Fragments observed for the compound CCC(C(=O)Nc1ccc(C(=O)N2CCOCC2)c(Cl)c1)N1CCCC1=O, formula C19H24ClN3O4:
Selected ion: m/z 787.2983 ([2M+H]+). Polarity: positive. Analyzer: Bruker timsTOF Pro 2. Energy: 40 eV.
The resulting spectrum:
126.0919 (0.798)  154.0869 (1.000)  307.0852 (0.115)  394.1536 (0.398)
